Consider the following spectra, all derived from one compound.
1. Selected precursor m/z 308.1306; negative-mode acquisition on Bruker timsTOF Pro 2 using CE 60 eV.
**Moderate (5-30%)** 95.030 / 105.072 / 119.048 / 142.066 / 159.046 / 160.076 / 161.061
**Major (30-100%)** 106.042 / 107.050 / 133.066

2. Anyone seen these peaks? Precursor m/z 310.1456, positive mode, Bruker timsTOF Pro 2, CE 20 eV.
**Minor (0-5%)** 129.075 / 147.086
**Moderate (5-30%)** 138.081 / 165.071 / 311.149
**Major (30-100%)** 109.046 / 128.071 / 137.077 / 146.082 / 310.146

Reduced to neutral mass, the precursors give 309.1379 from 308.1306 as [M-H]-, 309.1383 from 310.1456 as [M+H]+.
FORMULA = C16H20FNO4
FRAGMENTS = from the [M+H]+ precursor, 165.071 C10H10FO+; 146.082 C6H12NO3+; 137.077 C9H10F+; 128.071 C6H10NO2+; 109.046 C7H6F+
SMILES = C1(CC(=O)O)CN(C(=O)C(C)Cc2ccccc2F)CCO1
